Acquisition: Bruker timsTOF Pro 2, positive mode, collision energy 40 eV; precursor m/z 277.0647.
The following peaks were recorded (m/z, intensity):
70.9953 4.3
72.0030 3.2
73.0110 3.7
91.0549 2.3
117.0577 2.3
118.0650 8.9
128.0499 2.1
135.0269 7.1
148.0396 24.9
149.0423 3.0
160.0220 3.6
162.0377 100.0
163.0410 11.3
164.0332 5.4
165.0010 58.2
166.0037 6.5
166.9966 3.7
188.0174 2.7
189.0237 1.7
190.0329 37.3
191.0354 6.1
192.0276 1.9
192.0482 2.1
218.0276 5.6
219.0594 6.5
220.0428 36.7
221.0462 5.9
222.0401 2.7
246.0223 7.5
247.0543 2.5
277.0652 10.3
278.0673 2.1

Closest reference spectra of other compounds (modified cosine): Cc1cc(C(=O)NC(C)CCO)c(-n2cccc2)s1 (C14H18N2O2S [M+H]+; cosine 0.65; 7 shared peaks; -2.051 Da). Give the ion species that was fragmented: [M+H]+. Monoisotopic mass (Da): 276.0569. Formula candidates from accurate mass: C13H12N2O3S (+2.0 ppm), C11H14FO5P (+4.1 ppm), C12H17ClO3S (-4.6 ppm), C7H15Cl2FN4O2 (+6.6 ppm), C14H13O4P (+8.3 ppm); 48 CHNOPSFCl formulas within 10 ppm. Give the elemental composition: C13H12N2O3S. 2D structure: CNC(=O)c1sc(-c2ccc3c(c2)OCO3)nc1C. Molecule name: 2-(1,3-dioxaindan-5-yl)-N,4-dimethyl-1,3-thiazole-5-carboxamide.
